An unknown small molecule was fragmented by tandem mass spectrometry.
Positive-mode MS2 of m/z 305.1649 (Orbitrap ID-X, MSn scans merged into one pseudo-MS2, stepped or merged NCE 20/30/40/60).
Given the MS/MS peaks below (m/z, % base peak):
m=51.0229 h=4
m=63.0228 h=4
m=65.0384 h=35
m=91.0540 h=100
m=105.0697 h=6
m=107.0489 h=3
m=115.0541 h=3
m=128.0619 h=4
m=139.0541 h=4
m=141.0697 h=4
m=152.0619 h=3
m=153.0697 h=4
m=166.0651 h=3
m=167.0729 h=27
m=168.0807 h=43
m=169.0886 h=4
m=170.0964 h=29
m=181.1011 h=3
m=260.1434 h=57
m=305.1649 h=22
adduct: [M+H]+
precursor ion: C20H21N2O+
formula: C20H20N2O
groups: amide; benzene ring
smiles: O=C(NCc1ccccc1)C(Cc1ccccc1)n1cccc1
name: N-benzyl-3-phenyl-2-(1H-pyrrol-1-yl)propanamide
